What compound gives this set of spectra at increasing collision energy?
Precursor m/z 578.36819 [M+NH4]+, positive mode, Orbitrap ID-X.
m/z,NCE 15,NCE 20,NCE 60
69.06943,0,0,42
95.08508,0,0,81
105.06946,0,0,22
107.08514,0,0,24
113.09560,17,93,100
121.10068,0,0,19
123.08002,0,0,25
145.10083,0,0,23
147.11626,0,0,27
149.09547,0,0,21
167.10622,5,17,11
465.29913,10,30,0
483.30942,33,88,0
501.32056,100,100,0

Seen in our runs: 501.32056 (C30H45O6+) tops the low-energy scan, 113.09560 (C7H13O+) tops the high-energy scan.
Formula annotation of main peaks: 501.32056 C30H45O6+; 483.30942 C30H43O5+; 465.29913 C30H41O4+; 167.10622 C10H15O2+; 149.09547 C10H13O+; 147.11626 C11H15+; 145.10083 C11H13+; 123.08002 C8H11O+. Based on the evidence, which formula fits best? C32H48O8. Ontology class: Lipids and lipid-like molecules > Steroids and steroid derivatives. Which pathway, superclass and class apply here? Terpenoids > Triterpenoids > Cucurbitane triterpenoids. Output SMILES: CC1(C)C(=O)C(O)CC2C1=CCC1C2(C)C(=O)CC2(C)C(C(C)(O)C(=O)CCC(C)(C)OC(C)=O)C(O)CC12C. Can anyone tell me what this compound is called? Dihydrocucurbitacin b.
